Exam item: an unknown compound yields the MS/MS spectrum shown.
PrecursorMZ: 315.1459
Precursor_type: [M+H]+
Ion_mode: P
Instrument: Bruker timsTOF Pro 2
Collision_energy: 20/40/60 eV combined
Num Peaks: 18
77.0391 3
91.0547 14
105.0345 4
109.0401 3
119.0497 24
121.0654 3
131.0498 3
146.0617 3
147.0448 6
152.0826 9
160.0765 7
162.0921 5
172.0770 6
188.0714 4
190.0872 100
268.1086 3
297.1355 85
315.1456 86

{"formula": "C16H18N4O3", "smiles": "COc1ccnc(NCCN2Cc3ccccc3OCC2=O)n1"}
